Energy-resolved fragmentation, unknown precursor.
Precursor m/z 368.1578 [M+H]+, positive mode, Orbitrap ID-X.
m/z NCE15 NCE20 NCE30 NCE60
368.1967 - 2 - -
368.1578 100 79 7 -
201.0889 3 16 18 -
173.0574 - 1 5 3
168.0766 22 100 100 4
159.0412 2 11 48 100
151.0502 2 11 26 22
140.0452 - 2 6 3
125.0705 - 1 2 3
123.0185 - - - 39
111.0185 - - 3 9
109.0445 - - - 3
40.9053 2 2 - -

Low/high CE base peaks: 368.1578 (C18H21F3N3O2+) / 159.0412 (C8H6F3+).
FRAGMENTS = 201.0889 C11H12F3+; 168.0766 C7H10N3O2+; 159.0412 C8H6F3+; 151.0502 C7H7N2O2+; 123.0185 C5H3N2O2+
FORMULA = C18H20F3N3O2
SMILES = CC(C)C(NC(=O)c1cnn2c1OCCC2)c1cccc(C(F)(F)F)c1
NAME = N-{2-methyl-1-[3-(trifluoromethyl)phenyl]propyl}-5H,6H,7H-pyrazolo[3,2-b][1,3]oxazine-3-carboxamide
